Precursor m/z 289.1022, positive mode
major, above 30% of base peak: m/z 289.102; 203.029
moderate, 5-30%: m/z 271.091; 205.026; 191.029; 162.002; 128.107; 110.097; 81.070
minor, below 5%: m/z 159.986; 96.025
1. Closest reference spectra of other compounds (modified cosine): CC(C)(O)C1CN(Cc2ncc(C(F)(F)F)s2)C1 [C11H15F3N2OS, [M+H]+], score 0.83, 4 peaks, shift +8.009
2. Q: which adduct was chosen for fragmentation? [M+H]+
3. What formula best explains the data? C12H17FN2O3S
4. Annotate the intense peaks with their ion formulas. 271.091 C12H16FN2O2S+, 203.029 C7H8FN2O2S+, 128.107 C7H14NO+
5. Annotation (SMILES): CN(CC1(O)CCCC1)S(=O)(=O)c1cncc(F)c1
6. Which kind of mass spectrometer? Bruker timsTOF Pro 2
7. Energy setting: 20 eV
8. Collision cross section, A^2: 164.0
